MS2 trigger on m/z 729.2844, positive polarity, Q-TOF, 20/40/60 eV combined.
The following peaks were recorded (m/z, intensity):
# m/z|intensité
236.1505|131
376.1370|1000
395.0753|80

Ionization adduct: [2M+Na]+. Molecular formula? C18H19N5O3. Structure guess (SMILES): Oc1cc(C(=O)N2CC(OC)C(c3cn(C)nn3)C2)c2ccccc2n1.
